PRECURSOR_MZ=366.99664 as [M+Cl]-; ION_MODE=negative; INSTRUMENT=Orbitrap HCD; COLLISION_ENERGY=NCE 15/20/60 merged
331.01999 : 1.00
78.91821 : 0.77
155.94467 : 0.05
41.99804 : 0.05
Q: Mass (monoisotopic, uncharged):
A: 332.0273
Q: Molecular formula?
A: C14H13BrN4O
Q: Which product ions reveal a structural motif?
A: 78.91821 = bromide; 41.99804 = cyanate
Q: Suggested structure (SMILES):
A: O=C(NC1CN(c2ccccn2)C1)c1cncc(Br)c1
